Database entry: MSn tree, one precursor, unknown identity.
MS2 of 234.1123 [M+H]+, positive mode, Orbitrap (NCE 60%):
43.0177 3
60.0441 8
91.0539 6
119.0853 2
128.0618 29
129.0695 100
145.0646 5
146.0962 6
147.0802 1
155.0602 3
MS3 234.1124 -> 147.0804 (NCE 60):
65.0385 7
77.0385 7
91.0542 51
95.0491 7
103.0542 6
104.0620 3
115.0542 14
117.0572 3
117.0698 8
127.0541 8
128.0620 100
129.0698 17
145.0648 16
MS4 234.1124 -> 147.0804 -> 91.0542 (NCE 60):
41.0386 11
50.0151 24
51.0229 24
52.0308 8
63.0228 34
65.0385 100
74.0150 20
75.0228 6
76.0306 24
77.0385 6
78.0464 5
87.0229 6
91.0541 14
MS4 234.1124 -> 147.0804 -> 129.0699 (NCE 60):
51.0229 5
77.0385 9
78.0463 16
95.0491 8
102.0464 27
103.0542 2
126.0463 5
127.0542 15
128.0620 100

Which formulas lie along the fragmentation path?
C13H16NO3+ -(C3H5NO2)-> C10H11O+ -(C3H4O)-> C7H7+
C13H16NO3+ -(C3H5NO2)-> C10H11O+ -(H2O)-> C10H9+
{"formula": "C13H15NO3", "smiles": "CC(=O)NC1(C(=O)O)CCCc2ccccc21"}
